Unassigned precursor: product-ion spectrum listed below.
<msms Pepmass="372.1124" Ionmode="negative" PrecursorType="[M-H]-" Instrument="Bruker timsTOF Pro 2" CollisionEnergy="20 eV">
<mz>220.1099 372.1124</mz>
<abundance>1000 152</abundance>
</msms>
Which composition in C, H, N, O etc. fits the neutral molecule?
C19H20ClN3O3
Identify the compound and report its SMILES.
Cc1cc(=O)c(C(=O)N2CCN(C(=O)Cc3cccc(Cl)c3)CC2)c[nH]1
Q: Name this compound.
5-{4-[2-(3-chlorophenyl)acetyl]piperazine-1-carbonyl}-2-methyl-1,4-dihydropyridin-4-one
